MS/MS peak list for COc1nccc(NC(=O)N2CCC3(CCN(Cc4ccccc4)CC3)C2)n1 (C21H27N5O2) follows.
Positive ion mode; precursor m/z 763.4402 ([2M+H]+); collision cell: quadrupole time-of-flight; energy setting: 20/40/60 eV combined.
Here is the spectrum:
382.225|100 C21H28N5O2+
257.163|39 C16H21N2O+
231.188|30
152.046|9 C6H6N3O2+
